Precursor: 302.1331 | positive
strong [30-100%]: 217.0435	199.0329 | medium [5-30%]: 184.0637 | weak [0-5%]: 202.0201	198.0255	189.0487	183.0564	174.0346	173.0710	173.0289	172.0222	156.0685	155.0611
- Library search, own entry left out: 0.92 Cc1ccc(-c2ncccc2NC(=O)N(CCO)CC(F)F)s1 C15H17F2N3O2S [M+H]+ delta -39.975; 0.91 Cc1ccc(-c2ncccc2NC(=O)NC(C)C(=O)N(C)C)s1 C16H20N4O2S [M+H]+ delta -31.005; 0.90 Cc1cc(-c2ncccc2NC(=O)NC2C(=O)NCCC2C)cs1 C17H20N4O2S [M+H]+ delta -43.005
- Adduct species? [M+H]+
- Write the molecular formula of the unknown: C16H19N3OS
- What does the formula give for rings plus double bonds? 9
- What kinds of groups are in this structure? urea; pyridine; thiophene
- Can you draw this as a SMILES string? CCN(C(=O)Nc1cccnc1-c1ccc(C)s1)C1CC1
- MS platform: Bruker timsTOF Pro 2
- Collision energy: 40 eV
- Collision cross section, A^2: 170.2
